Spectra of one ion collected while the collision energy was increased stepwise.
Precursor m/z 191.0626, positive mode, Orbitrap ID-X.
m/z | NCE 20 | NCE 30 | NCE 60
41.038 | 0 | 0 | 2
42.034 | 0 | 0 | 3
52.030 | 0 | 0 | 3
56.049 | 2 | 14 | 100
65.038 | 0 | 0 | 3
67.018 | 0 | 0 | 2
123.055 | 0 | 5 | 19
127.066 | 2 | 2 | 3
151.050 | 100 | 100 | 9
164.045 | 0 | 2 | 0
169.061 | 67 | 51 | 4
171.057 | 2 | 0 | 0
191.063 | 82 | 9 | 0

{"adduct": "[M+H]+", "formula": "C7H8F2N2O2", "smiles": "Cc1c(C(=O)O)c(C(F)F)nn1C", "name": "1,5-Dimethyl-3-(difluoromethyl)-1H-pyrazole-4-carboxylic acid"}
